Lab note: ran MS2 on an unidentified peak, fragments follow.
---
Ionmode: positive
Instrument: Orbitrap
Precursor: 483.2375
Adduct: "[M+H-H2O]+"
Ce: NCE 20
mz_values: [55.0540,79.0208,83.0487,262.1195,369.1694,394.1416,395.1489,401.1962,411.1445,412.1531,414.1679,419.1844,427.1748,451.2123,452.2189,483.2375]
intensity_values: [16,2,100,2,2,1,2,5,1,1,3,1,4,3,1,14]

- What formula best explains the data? C28H36O8
- Resolved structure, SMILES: CC=C(C)C(=O)Oc1c(OC)c(OC)cc2c1-c1c(cc(OC)c(OC)c1OC)CC(C)(O)C(C)C2
